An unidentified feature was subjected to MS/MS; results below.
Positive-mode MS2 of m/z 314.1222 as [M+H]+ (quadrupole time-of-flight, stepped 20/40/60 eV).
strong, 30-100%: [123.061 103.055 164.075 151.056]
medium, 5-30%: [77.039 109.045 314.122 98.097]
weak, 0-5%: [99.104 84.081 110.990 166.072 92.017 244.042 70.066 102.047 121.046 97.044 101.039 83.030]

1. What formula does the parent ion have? C15H21FNO3S+
2. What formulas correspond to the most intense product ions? 164.075 C6H14NO2S+, 151.056 C9H8FO+, 123.061 C8H8F+, 103.055 C8H7+, 77.039 C6H5+
3. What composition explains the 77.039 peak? C6H5+
4. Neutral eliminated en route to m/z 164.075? C9H7FO
5. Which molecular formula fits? C15H20FNO3S
6. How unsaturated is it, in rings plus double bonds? 6
7. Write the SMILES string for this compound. CC1(C)CN(C(=O)CCc2cccc(F)c2)CCS1(=O)=O
